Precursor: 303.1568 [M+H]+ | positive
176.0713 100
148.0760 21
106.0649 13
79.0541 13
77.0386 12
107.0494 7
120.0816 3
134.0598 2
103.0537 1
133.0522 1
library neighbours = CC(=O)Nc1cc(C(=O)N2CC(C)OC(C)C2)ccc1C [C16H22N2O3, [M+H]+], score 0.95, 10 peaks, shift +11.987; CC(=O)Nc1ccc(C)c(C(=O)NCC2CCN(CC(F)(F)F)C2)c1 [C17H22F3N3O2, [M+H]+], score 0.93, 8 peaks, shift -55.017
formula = C14H18N6O2
rdbe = 9
groups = amide; benzene ring
smiles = CC(=O)Nc1cc(C(=O)NC(C)c2nnnn2C)ccc1C
instrument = Bruker timsTOF Pro 2
collision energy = 20/40/60 eV combined
ccs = 170.0
